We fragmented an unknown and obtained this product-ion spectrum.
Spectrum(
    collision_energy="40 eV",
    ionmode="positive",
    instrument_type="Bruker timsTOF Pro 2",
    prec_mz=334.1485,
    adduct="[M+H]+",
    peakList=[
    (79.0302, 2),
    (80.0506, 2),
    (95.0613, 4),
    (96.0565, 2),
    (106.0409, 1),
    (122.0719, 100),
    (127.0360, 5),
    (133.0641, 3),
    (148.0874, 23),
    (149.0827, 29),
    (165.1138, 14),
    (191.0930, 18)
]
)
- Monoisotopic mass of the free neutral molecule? 333.1401
- Molecular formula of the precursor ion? C16H18F2N5O+
- Major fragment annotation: 191.0930 C9H11N4O+; 165.1138 C8H13N4+; 149.0827 C7H9N4+; 148.0874 C8H10N3+; 127.0360 C7H5F2+
- Which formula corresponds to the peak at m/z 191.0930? C9H11N4O+
- Which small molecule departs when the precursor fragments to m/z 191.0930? C7H7F2N
- Which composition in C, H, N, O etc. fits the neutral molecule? C16H17F2N5O
- Compute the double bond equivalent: 10
- Annotated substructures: aniline nitrogen; urea; benzene ring; piperazine; pyrimidine; aryl fluoride
- Assigned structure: O=C(NCc1cc(F)ccc1F)N1CCN(c2ncccn2)CC1
- What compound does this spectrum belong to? N-[(2,5-difluorophenyl)methyl]-4-(pyrimidin-2-yl)piperazine-1-carboxamide
